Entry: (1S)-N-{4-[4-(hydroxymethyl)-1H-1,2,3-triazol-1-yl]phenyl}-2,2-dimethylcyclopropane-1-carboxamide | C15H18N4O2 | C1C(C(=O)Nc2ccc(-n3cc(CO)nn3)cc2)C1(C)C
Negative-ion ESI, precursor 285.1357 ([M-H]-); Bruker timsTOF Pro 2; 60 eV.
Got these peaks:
68.015,10
90.035,4
92.051,2
116.051,12
117.046,100
130.054,18
131.062,16
132.070,5
133.041,3
141.046,5
159.057,3
Ion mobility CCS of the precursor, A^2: 177.8
